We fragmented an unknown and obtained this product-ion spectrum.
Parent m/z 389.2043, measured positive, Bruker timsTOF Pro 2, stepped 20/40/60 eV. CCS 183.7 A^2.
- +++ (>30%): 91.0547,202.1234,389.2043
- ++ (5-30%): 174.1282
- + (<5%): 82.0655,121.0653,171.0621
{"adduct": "[M+H]+", "neutral_mass": "388.1962", "precursor_ion": "C22H27F2N2O2+", "fragments": "174.1282 C12H16N+; 171.0621 C9H9F2O+; 91.0547 C7H7+", "diagnostic_ions": "91.0547 = benzyl/tropylium", "formula": "C22H26F2N2O2", "rdbe": "10", "groups": "amide; tertiary amine; benzene ring; piperidine", "smiles": "C1CC(C(=O)NCCc2ccc(OC(F)F)cc2)CCN1Cc1ccccc1", "name": "1-benzyl-N-{2-[4-(difluoromethoxy)phenyl]ethyl}piperidine-4-carboxamide"}
